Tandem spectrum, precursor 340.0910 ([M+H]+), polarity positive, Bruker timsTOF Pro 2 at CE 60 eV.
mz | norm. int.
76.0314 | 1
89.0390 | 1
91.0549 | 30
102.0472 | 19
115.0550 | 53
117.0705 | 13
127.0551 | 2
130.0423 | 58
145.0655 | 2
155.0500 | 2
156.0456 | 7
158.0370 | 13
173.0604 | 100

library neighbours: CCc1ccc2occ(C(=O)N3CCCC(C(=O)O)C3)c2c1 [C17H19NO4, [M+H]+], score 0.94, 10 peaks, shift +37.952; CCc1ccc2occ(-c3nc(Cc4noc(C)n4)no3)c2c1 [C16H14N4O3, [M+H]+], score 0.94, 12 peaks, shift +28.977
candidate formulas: C15H12F3N3O3 (+1.9 ppm), C7H17ClF3N7OS (-5.5 ppm), C18H17N3S2 (-7.9 ppm), C11H19Cl2N5O3 (-8.2 ppm); 88 CHNOPSFCl formulas within 10 ppm
formula: C15H12F3N3O3
precursor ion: C15H13F3N3O3+
groups: amide, benzene ring, furan, trifluoromethyl
smiles: CCc1ccc2occ(C(=O)NCc3noc(C(F)(F)F)n3)c2c1
